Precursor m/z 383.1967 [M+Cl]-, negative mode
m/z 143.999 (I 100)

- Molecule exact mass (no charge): 348.2274
- What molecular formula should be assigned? C17H28N6O2
- What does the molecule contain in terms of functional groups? tertiary amine, urea, morpholine
- Translate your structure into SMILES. O=C(NCC1(N2CCOCC2)CCCCC1)N1CCn2cnnc2C1
- MS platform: Orbitrap ID-X
- Energy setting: NCE 60%
